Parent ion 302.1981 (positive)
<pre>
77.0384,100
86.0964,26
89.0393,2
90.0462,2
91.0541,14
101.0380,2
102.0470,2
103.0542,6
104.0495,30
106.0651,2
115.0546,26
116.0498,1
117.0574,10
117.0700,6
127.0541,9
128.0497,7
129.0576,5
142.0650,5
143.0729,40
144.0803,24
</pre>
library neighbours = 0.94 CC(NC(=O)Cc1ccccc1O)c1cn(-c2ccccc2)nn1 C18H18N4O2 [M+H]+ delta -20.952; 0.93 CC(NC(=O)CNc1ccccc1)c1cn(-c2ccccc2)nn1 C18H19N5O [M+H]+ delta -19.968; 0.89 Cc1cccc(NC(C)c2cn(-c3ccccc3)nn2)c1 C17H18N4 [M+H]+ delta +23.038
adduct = [M+H]+
formula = C16H23N5O
fragments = 86.0964 C5H12N+; 77.0384 C6H5+
diagnostic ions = 77.0384 = phenyl
groups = amide; tertiary amine; benzene ring
smiles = CC(NC(=O)CN(C)C(C)C)c1cn(-c2ccccc2)nn1
instrument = Bruker timsTOF Pro 2
collision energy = 60 eV
ccs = 177.9
